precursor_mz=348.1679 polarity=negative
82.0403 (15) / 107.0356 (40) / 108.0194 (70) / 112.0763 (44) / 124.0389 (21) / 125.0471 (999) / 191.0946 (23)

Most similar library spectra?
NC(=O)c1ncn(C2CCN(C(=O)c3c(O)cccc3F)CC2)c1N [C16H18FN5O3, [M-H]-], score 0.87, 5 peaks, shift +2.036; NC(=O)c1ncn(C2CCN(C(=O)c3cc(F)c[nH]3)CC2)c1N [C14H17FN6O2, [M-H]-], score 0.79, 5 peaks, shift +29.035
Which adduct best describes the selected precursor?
[M-H]-
Chemical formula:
C16H23N5O4
Annotated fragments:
125.0471 C4H5N4O-, 112.0763 C6H10NO-, 108.0194 C4H2N3O-
Tentative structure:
CC1(C)CC1(C(=O)O)C(=O)N1CCC(n2cnc(C(N)=O)c2N)CC1
Instrument:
Bruker timsTOF Pro 2
Which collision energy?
40 eV
CCS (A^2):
193.5
